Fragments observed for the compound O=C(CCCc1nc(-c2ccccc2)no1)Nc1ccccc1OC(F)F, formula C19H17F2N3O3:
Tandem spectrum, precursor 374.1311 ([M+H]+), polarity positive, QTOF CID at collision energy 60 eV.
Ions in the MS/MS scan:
- ABUNDANT [>30%]: 77.0394; 119.0610; 120.0450
- LESS ABUNDANT [5-30%]: 92.0501; 93.0340; 130.0292; 130.0659; 132.0450; 132.0698; 133.0761; 144.0450; 145.0410; 156.0446; 160.0762; 161.0726; 173.0717
- LOW ABUNDANCE [<5%]: 90.0343; 104.0505; 106.0655; 115.0547
